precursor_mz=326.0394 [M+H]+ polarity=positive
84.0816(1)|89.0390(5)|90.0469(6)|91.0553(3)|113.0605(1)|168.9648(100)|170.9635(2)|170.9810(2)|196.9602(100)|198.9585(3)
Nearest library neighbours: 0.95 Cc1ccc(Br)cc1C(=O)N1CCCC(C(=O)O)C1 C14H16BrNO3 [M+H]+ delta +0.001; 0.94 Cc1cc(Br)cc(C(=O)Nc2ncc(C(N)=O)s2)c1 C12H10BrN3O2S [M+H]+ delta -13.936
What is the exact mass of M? 325.0314
So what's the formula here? C14H16BrNO3
Elucidated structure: Cc1c(Br)cccc1C(=O)NC(C)(C(=O)O)C1CC1
Instrument: Bruker timsTOF Pro 2
Energy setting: 40 eV
Collision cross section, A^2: 164.1
